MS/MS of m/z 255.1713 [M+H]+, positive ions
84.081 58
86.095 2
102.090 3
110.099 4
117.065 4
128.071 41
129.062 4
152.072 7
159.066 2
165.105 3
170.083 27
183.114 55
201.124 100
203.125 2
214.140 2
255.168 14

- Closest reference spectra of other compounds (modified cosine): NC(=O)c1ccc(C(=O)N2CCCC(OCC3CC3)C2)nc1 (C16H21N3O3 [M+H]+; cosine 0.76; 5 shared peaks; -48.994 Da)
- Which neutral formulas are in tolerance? C13H22N2O3 (+3.9 ppm), C11H19FN6 (-5.9 ppm), C13H22F4 (-6.8 ppm), C8H23ClN6O (+7.2 ppm), C7H23N6O2P (+7.9 ppm); 7 CHNOPSFCl formulas within 10 ppm
- Formula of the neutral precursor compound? C13H22N2O3
- Top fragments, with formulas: 201.124 C9H17N2O3+; 183.114 C9H15N2O2+; 170.083 C8H12NO3+; 152.072 C8H10NO2+; 128.071 C6H10NO2+; 117.065 C4H9N2O2+; 84.081 C5H10N+
- Translate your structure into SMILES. CNC(=O)CC(=O)N1CCCC(OCC2CC2)C1
- Which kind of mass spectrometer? Bruker timsTOF Pro 2
- Collision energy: 20 eV
- CCS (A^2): 158.6
